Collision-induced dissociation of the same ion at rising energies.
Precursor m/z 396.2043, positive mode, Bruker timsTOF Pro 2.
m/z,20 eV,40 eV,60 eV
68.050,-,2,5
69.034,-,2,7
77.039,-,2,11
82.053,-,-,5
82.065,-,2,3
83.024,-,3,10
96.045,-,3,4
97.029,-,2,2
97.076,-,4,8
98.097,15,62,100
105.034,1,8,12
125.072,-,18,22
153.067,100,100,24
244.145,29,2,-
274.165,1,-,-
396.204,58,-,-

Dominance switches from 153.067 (C7H9N2O2+) to 98.097 (C6H12N+) across the collision energy range.
Question: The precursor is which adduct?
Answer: [M+H]+
Question: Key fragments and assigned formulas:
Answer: 244.145 C14H18N3O+; 153.067 C7H9N2O2+; 125.072 C6H9N2O+; 105.034 C7H5O+; 98.097 C6H12N+; 77.039 C6H5+
Question: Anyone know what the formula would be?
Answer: C21H25N5O3
Question: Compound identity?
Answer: 4-(3-methyl-1,2,4-oxadiazol-5-yl)-1-[2-(5-phenyl-1,2,4-oxadiazol-3-yl)azepan-1-yl]butan-1-one
Question: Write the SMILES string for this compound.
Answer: o1nc(C2CCCCCN2C(=O)CCCc2nc(C)no2)nc1-c1ccccc1
